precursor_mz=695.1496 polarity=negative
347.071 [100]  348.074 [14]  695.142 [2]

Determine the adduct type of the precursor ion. [2M-H]-
Formula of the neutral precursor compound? C16H16N2O5S
Instrument: Bruker timsTOF Pro 2
CE: 20 eV
Collision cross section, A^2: 236.2
